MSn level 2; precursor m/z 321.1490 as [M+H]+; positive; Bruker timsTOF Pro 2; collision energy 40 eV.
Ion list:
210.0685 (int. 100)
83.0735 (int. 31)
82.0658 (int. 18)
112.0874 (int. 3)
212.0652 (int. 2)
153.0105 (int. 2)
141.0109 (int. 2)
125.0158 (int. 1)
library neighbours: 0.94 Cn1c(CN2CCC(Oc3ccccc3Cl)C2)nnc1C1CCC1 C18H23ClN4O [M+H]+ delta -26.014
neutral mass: 320.1404
candidate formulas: C11H18F2N6O3 (+2.7 ppm), C16H21ClN4O (+4.2 ppm), C13H25ClN4OS (-6.4 ppm); 44 CHNOPSFCl formulas within 10 ppm
formula: C16H21ClN4O
groups: tertiary amine; benzene ring; pyrrolidine; aryl chloride
name: 3-{[3-(2-chlorophenoxy)pyrrolidin-1-yl]methyl}-5-ethyl-4-methyl-4H-1,2,4-triazole
smiles: CCc1nnc(CN2CCC(Oc3ccccc3Cl)C2)n1C
